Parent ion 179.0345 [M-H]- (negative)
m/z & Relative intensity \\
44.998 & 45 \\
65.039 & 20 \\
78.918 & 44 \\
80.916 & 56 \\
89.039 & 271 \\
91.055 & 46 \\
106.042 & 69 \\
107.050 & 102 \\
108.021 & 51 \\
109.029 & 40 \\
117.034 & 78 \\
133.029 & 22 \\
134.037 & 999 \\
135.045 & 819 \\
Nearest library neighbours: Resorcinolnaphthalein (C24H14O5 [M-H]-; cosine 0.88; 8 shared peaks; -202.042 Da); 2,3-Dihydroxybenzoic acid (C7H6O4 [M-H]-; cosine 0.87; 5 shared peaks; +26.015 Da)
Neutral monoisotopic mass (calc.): 180.0423
Formula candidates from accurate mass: C7H10F2OS (-1.5 ppm), C4H9ClN4O2 (+2.1 ppm), C9H8O4 (-2.7 ppm), C10H9FS (+4.9 ppm)
What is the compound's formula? C9H8O4
Precursor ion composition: C9H7O4-
Chemotaxonomic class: Hydroxycinnamic acids and derivatives
NP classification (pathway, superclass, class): Shikimates and Phenylpropanoids; Phenylpropanoids (C6-C3)
Which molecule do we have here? caffeic acid
Can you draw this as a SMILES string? Oc1ccc(C=CC(=O)O)cc1O
What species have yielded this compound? Vitis vinifera, Olea europaea, Actaea racemosa, Malus pumila and 431 more
MS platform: Orbitrap ID-X
Energy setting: NCE 60
